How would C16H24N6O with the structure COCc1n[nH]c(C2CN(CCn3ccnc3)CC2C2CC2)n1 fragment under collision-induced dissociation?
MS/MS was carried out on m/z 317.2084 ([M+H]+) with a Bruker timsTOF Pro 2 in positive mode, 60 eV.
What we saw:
MAJOR [30-100%]: 163.124 79.055 91.055 77.039 136.111 120.082
MODERATE [5-30%]: 106.065 80.050
Ion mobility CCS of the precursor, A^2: 172.3
